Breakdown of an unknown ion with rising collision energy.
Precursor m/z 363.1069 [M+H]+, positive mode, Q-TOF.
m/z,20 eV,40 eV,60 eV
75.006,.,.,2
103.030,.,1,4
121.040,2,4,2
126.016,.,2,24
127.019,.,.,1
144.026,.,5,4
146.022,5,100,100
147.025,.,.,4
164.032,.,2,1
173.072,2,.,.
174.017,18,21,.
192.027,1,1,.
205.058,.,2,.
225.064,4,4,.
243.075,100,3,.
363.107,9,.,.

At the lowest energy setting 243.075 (C11H10F3N2O+) is the base peak; at the highest, 146.022 (C6H3F3N+) is.
FRAGMENTS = 243.075 C11H10F3N2O+; 174.017 C7H3F3NO+; 146.022 C6H3F3N+
FORMULA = C17H13F3N4O2
SMILES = N#Cc1ccc(OC2CCN(C(=O)c3cccc(C(F)(F)F)n3)C2)nc1
